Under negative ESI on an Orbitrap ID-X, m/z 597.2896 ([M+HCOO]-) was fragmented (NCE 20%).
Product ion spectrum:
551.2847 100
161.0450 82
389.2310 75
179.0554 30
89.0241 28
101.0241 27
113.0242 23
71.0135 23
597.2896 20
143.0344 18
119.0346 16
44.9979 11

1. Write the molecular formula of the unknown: C29H44O10
2. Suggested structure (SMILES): C12CCC3(C)C(C4=CC(=O)OC4)CCC3(O)C1CCC1(O)CC(OC3OC(CO)C(O)C(O)C3O)CCC21C
